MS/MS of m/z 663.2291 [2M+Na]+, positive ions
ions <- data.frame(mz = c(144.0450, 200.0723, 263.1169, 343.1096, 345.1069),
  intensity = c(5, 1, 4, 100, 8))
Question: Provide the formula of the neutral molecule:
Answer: C16H20N2O3S
Question: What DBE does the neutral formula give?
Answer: 8
Question: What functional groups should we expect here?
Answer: amide, sulfone, benzene ring, indole
Question: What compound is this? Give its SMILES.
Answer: CN(C(=O)c1cccc2cc[nH]c12)C1CCCC1S(C)(=O)=O
Question: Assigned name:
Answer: N-(2-methanesulfonylcyclopentyl)-N-methyl-1H-indole-7-carboxamide
Question: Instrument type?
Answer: Bruker timsTOF Pro 2
Question: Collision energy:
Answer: 60 eV
Question: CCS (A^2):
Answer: 240.4
